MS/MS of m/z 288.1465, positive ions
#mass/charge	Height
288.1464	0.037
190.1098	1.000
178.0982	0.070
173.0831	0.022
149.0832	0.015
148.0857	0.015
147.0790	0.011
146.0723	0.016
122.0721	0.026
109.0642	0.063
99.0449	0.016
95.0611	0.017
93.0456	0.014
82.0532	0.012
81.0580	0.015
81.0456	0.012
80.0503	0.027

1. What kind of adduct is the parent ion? [M+H]+
2. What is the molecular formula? C14H17N5O2
3. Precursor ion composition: C14H18N5O2+
4. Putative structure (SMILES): Cc1ccc(-n2nc(C)cc2NC(=O)C2CCOC2)nn1
5. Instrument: Bruker timsTOF Pro 2
6. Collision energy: 20/40/60 eV combined
7. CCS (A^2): 165.8
